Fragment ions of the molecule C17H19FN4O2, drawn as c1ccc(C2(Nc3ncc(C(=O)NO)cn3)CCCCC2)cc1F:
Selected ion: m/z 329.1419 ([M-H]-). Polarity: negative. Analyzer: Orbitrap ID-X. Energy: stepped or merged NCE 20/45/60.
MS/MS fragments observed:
57.993 [15] / 92.025 [11] / 94.041 [10] / 108.020 [8] / 108.044 [2] / 121.028 [3] / 122.036 [7] / 135.031 [6] / 152.034 [29] / 329.141 [100]
